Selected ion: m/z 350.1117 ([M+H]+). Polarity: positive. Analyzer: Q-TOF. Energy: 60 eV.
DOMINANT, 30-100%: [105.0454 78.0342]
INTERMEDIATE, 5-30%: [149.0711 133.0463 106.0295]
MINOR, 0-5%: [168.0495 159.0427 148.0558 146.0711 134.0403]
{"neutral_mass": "349.1038", "fragments": "149.0711 C8H9N2O+, 146.0711 C8H8N3+, 78.0342 C5H4N+", "formula": "C17H14F3N3O2", "smiles": "O=C1NCCN(C(=O)c2ccccn2)C1c1ccccc1C(F)(F)F"}
